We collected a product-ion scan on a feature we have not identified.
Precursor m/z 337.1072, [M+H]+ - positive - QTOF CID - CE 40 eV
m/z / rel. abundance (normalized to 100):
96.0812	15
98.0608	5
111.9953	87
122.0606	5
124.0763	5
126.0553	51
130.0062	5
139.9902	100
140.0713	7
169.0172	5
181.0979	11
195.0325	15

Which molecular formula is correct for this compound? C15H17ClN4O3
Structure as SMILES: CNC(=O)C1CC(=O)N(C2CN(C(=O)c3ccc(Cl)cn3)C2)C1
Compound: 1-[1-(5-chloropyridine-2-carbonyl)azetidin-3-yl]-N-methyl-5-oxopyrrolidine-3-carboxamide
